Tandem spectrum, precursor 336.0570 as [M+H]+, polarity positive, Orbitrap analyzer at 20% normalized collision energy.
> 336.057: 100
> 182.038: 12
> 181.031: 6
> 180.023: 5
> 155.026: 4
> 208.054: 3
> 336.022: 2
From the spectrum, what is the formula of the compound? C15H14ClN3O2S
SMILES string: Clc1ccc(OCCSc2nnc(-c3ccco3)n2C)cc1
